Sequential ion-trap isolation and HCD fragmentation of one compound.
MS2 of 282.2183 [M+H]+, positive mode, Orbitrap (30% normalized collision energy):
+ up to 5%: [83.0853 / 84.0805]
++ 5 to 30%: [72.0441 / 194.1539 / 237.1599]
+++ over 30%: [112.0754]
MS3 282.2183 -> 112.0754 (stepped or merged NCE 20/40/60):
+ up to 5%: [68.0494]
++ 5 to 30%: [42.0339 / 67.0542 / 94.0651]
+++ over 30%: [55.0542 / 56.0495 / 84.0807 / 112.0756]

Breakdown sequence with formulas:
C15H28N3O2+ -(C9H18N2O)-> C6H10NO+
Question: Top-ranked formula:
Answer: C15H27N3O2
Question: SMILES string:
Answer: CN(C)C(=O)N1CCC(C(=O)NC2CCCCC2)CC1
